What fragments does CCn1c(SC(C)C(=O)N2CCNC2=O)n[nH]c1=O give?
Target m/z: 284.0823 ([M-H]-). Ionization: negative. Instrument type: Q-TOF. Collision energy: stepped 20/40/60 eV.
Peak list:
143.0158 100 C6H7O2S-
284.0827 76 C10H14N5O3S-
241.0766 24 C9H13N4O2S-
103.0337 7 C3H7N2S-
71.9792 4
180.0419 4
101.0184 3 C3H5N2S-
CCS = 166.3
